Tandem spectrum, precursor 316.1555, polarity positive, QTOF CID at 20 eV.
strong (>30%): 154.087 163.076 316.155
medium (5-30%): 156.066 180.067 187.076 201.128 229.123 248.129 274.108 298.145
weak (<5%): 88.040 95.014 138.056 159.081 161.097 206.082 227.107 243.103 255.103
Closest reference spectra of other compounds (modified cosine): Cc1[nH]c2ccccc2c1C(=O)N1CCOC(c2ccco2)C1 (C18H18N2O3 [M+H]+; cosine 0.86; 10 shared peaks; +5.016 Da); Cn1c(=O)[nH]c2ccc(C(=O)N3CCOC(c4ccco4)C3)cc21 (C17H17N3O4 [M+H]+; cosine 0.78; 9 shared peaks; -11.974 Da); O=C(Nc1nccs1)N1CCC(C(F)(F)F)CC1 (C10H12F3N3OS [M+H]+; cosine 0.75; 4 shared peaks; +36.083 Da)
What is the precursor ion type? [M+H]+
Candidate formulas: C10H23ClFN5O3 (+2.8 ppm), C18H21NO4 (+3.7 ppm), C13H22ClN5O2 (+6.4 ppm); 34 CHNOPSFCl formulas within 10 ppm
MolecularFormula: C18H21NO4
Which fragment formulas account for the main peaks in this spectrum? 248.129 C14H18NO3+, 163.076 C10H11O2+, 154.087 C8H12NO2+
Structure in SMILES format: CC(C)c1ccc(C(=O)N2CCOC(c3ccco3)C2)c(O)c1
Title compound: 2-[2-(furan-2-yl)morpholine-4-carbonyl]-5-(propan-2-yl)phenol
